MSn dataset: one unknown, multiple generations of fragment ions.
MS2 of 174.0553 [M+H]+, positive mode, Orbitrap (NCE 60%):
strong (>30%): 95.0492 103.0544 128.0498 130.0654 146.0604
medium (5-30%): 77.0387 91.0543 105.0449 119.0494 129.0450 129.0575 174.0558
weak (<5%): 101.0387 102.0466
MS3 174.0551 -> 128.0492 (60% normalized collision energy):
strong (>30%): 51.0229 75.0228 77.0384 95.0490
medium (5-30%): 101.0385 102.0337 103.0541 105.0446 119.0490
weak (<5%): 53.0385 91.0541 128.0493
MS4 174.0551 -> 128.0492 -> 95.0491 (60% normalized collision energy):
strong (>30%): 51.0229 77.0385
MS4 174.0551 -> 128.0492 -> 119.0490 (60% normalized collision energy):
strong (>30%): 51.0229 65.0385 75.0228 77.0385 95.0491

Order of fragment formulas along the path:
C10H8NO2+ -(CH2O2)-> C9H6N+
FORMULA	C10H7NO2
SMILES	c1cccc2ncc(C(=O)O)cc12
NAME	Quinoline-3-carboxylic acid
